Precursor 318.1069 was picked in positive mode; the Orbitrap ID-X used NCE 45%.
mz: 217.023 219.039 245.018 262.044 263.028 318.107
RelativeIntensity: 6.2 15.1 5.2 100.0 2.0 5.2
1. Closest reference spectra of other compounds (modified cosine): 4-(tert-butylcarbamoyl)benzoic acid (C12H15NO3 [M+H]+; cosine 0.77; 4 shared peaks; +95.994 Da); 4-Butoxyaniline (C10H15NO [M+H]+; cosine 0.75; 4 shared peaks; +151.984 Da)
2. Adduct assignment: [M+H]+
3. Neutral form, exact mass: 317.0998
4. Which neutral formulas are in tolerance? C16H16FN3OS (-0.6 ppm), C13H14F3N3O3 (+2.8 ppm), C12H19ClF3NO3 (-2.9 ppm), C19H15N3S (+3.0 ppm), C11H11F4N7 (-5.0 ppm); 27 CHNOPSFCl formulas within 5 ppm
5. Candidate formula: C16H16FN3OS
6. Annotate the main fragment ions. 262.044 C12H9FN3OS+, 245.018 C12H6FN2OS+, 219.039 C11H8FN2S+, 217.023 C11H6FN2S+
7. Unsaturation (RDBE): 10
8. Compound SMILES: CC(C)(C)NC(=O)c1csc2nc(-c3ccc(F)cc3)cn12
